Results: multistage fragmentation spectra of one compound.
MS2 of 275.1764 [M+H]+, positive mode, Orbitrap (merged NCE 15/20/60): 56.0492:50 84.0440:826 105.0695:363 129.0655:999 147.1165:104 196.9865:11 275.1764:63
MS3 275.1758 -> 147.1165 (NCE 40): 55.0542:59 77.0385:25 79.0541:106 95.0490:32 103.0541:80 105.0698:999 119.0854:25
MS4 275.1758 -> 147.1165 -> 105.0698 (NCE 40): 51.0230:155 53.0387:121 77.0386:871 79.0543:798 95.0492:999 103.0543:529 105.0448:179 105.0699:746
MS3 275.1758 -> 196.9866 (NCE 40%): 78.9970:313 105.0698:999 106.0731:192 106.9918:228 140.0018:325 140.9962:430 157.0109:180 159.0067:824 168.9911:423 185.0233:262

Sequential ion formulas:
C16H23N2O2+ -(C5H8N2O2)-> C11H15+ -(C3H6)-> C8H9+
{"formula": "C16H22N2O2", "smiles": "Cc1ccccc1CC(C)(C)NC(=O)C1CCC(=O)N1"}
